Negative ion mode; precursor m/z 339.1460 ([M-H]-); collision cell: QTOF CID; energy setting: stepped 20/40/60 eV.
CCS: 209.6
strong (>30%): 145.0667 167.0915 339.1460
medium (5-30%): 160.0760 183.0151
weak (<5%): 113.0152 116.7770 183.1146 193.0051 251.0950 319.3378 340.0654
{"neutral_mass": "340.1535", "fragments": "160.0760 C10H10NO-; 145.0667 C10H9O-", "formula": "C18H20N4O3", "rdbe": "11", "smiles": "C1CN(C(=O)c2c(CC)oc3ccccc23)CC(c2nc(C)n[nH]2)O1"}
